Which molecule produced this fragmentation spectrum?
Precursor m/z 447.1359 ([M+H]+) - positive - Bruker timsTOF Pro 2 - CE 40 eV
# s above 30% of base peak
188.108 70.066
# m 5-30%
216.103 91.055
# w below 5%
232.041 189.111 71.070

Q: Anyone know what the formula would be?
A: C22H24Cl2N4O2
Q: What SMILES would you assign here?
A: O=C(C1CCCN1C(=O)Cc1ccccc1)N1CCN(c2ncc(Cl)cc2Cl)CC1
